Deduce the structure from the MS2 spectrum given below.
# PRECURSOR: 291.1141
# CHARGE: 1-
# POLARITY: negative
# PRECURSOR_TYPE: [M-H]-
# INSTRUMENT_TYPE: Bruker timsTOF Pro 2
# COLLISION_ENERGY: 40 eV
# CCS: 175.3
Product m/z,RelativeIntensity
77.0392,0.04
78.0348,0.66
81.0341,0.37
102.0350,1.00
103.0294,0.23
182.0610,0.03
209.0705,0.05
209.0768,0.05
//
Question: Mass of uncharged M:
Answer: 292.1212
Question: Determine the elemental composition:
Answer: C18H16N2O2
Question: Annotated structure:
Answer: Cc1cc(C(=O)NC(c2ccccc2)c2cccnc2)co1
